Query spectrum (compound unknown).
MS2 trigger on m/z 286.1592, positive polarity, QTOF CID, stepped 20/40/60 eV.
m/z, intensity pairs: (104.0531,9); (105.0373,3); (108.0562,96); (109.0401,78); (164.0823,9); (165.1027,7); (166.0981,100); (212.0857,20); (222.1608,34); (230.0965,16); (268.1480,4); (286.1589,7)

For [M+H]+ the neutral molecule weighs 286.1592 - 1.0073 = 285.1519.
My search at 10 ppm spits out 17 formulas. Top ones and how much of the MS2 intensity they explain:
C11H17F2N7 +2.0 ppm, 97%
C13H23N3O2S +2.9 ppm, 100%
C15H24ClNO2 +8.3 ppm, 97%
C14H24NO3P +8.9 ppm, 97%
Anyone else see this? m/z 104.0531 fits C4H10NS+ from C13H23N3O2S but nothing from C11H17F2N7.
We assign C13H23N3O2S, which fits the MS/MS peaks best (+2.9 ppm; RDBE = 4).
MS2 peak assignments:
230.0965 C9H16N3O2S+, loss of butene (C4H8)
222.1608 C12H20N3O+, loss of CH4OS
212.0857 C9H14N3OS+, loss of C4H10O
166.0981 C8H12N3O+, loss of C5H12OS
164.0823 C8H10N3O+, loss of C5H14OS
109.0401 C5H5N2O+, loss of C8H19NOS
108.0562 C5H6N3+, loss of C8H18O2S
So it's CC(C)(C)n1nc(C(=O)NC(C)CS(C)=O)cc1C, which fits C13H23N3O2S.
